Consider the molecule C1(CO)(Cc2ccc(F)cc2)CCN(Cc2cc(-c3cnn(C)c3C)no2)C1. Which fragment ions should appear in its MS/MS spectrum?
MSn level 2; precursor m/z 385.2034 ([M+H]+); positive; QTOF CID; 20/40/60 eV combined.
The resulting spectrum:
Strong: m/z 222.130 [C13H17FNO+],385.204 [C21H26FN4O2+]
Medium: m/z 109.046 [C7H6F+],135.061 [C9H8F+],146.054 [C10H7F+],149.077 [C10H10F+],161.077 [C11H10F+],176.083,177.074,248.109
Weak: m/z 113.084,178.101
